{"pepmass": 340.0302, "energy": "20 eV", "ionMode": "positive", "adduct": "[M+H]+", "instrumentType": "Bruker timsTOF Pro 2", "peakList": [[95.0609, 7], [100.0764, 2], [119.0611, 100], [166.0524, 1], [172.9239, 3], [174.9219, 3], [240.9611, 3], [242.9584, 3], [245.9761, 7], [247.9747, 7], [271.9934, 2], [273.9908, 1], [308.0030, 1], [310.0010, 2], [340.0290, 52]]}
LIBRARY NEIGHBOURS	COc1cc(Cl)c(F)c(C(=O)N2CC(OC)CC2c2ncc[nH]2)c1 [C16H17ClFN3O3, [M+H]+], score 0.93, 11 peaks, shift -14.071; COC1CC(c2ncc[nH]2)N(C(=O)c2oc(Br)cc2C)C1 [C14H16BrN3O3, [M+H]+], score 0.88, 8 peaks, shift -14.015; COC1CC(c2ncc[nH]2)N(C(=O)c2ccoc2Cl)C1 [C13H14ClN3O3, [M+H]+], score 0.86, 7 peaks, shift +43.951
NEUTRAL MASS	339.0219
FORMULA	C13H14BrN3O3
FRAGMENTS	245.9761 C8H9BrNO3+; 119.0611 C7H7N2+; 95.0609 C5H7N2+
SMILES	C1C(OC)CC(c2ncc[nH]2)N1C(=O)c1coc(Br)c1
